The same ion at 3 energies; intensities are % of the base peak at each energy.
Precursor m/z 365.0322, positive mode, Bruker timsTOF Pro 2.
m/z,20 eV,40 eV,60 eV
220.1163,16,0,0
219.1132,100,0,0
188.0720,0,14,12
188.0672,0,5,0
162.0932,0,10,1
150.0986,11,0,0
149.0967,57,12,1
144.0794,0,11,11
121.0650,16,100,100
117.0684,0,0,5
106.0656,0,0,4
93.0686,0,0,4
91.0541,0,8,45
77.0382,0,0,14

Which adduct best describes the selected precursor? [M+Na]+
Which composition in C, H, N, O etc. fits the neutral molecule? C14H15ClN2O4S
Output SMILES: c1(C)ccc(N(C)C(=O)c2cc(S(N)(=O)=O)c(C)o2)cc1Cl
